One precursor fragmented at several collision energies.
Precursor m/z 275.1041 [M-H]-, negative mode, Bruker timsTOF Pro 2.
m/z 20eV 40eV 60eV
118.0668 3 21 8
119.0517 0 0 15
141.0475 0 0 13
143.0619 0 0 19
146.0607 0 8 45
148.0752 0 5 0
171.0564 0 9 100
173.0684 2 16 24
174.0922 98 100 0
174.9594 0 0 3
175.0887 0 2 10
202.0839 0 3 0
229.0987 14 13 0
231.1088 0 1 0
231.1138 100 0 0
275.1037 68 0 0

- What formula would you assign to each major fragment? 231.1138 C13H15N2O2-; 229.0987 C13H13N2O2-; 174.0922 C11H12NO-; 143.0619 C9H7N2-; 141.0475 C9H5N2-; 119.0517 C8H7O-; 118.0668 C8H8N-
- Formula: C14H16N2O4
- Annotation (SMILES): CCC(=O)N1CCc2cc(C(=O)NCC(=O)O)ccc21
